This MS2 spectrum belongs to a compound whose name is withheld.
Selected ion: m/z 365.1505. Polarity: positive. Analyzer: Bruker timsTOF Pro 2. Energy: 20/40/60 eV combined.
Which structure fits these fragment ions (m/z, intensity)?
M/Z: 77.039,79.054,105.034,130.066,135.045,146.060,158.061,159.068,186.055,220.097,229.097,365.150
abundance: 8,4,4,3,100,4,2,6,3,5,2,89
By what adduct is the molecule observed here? [M+H]+. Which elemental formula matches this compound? C21H20N2O4. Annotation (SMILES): CCN(Cc1ccc2c(c1)OCO2)C(=O)Cn1ccc(=O)c2ccccc21.
